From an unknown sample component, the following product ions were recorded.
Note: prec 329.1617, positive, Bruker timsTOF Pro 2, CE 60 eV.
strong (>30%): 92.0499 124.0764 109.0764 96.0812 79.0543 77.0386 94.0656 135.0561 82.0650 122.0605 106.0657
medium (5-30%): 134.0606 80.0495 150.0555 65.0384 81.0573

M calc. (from [M+H]+): 329.1617 - 1.0073 = 328.1544 Da
10 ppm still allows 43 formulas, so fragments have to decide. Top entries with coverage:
C10H20N10OS +0.6 ppm, 100%
C14H21FN4O4 -0.8 ppm, 100%
C17H20N4O3 +2.7 ppm, 100%
Equal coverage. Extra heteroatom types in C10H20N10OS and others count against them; C17H20N4O3 stands (+2.7 ppm, RDBE 10).
Product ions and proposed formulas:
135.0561 C7H7N2O+, loss of C10H14N2O2
124.0764 C7H10NO+, loss of C10H11N3O2
122.0605 C7H8NO+, loss of C10H13N3O2
109.0764 C6H9N2+, loss of C11H12N2O3
96.0812 C6H10N+, loss of C11H11N3O3
94.0656 C6H8N+, loss of C11H13N3O3
92.0499 C6H6N+, loss of C11H15N3O3
82.0650 C5H8N+, loss of C12H13N3O3
77.0386 C6H5+, loss of C11H16N4O3
Substructures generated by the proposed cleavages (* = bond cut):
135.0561 *C(=O)Nc1cccc(C)n1
124.0764 *c1noc2c1CCCC2
122.0605 *c1noc2c1CCCC2
109.0764 *Nc1cccc(C)n1
The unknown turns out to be 2-[N-methyl-1-(4,5,6,7-tetrahydro-1,2-benzoxazol-3-yl)formamido]-N-(6-methylpyridin-2-yl)acetamide; its formula is C17H20N4O3 and its SMILES is Cc1cccc(NC(=O)CN(C)C(=O)c2noc3c2CCCC3)n1.
